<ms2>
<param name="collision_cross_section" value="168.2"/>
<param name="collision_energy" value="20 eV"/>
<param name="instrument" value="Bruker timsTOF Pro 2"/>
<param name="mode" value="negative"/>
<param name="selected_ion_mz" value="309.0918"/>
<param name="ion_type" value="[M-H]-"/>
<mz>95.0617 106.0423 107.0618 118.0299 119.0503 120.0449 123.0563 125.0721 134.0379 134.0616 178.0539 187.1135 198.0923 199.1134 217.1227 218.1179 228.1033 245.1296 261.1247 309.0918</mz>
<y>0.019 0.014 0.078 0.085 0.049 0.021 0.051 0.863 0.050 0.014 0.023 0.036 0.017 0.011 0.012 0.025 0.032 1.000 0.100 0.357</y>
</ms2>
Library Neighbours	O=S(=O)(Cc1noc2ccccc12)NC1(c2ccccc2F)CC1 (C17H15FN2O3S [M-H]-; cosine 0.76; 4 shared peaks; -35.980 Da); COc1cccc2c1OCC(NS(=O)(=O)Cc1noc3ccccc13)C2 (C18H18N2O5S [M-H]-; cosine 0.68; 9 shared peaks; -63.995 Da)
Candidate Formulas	C14H18N2O4S (+1.1 ppm), C6H18Cl2F2N8 (-2.8 ppm), C12H20FO6P (+3.0 ppm); 56 CHNOPSFCl formulas within 10 ppm
Formula	C14H18N2O4S
Precursor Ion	C14H17N2O4S-
Groups	sulfonamide, benzene ring
Smiles	O=S(=O)(Cc1noc2ccccc12)NC1CCCOCC1
